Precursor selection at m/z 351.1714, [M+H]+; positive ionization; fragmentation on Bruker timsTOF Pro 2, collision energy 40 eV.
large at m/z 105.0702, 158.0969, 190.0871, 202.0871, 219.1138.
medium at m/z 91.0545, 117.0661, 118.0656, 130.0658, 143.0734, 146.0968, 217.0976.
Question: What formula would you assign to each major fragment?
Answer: 219.1138 C12H15N2O2+; 202.0871 C12H12NO2+; 190.0871 C11H12NO2+; 158.0969 C11H12N+; 105.0702 C8H9+
Question: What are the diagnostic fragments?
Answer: 91.0545 = benzyl/tropylium
Question: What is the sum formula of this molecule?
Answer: C21H22N2O3
Question: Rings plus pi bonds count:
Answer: 12
Question: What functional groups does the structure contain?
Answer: amide; carbamate; benzene ring
Question: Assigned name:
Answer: 3-[2-(3-phenylpropanoyl)-1,2,3,4-tetrahydroisoquinolin-5-yl]-1,3-oxazolidin-2-one
Question: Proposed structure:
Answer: O=C(CCc1ccccc1)N1CCc2c(cccc2N2CCOC2=O)C1
